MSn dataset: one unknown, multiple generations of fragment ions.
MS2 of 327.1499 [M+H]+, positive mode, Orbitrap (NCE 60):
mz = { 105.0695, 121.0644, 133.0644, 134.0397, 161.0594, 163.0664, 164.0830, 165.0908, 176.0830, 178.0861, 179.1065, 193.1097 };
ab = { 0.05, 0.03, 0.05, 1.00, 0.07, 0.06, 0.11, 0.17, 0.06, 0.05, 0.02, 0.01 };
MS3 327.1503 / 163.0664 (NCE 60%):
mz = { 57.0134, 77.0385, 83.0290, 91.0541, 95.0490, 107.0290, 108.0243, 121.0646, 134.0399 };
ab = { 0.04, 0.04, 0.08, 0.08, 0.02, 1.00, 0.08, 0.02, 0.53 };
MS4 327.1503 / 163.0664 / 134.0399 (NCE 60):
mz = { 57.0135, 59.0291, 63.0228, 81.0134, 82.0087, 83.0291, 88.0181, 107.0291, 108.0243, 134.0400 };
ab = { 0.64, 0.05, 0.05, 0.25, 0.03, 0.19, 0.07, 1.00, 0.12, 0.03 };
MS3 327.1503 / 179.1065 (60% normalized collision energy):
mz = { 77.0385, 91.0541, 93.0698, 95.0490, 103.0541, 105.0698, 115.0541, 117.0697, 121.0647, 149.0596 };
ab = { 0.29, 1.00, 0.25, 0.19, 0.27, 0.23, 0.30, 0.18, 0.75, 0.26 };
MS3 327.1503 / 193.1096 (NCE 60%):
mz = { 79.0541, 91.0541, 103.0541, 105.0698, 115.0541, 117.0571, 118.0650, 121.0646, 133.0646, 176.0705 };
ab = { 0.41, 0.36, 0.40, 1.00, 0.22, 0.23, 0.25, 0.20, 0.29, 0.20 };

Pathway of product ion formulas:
C19H20FN2O2+, minus C10H12O2 gives C9H8FN2+, minus CH3N gives C8H5FN+
C19H20FN2O2+, minus C8H5FN2 gives C11H15O2+
C19H20FN2O2+, minus C8H5FN gives C11H15NO2+
- Formula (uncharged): C19H19FN2O2
- Proposed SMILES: COc1cc2c(cc1OC)CN(Cc1ccc(C#N)cc1F)CC2
